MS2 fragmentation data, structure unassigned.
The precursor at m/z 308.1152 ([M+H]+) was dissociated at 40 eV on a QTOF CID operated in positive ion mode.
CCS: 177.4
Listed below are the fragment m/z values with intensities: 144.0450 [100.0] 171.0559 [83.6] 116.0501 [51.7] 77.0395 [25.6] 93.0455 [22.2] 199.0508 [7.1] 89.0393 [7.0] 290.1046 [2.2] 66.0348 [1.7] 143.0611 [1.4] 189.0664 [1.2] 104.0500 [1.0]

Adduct [M+H]+ -> M = 308.1152 - 1.0073 = 307.1079 Da
Formula: C16H13N5O2, +3.3 ppm, RDBE 13 (one of 40 candidates at 10 ppm).
Consistent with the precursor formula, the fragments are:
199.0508 C11H7N2O2+, loss of C5H7N3
171.0559 C10H7N2O+, loss of C6H7N3O
93.0455 C5H5N2+, loss of C11H9N3O2
77.0395 C6H5+, loss of C10H9N5O2; phenyl
Fragmentation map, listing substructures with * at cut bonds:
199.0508 *C(=O)c1cnc(Oc2ccccc2)cn1
171.0559 *c1cnc(Oc2ccccc2)cn1
93.0455 *Cc1cnccn1
77.0395 *c1ccccc1
Identified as O=C(NCc1cnccn1)c1cnc(Oc2ccccc2)cn1 (molecular formula C16H13N5O2).
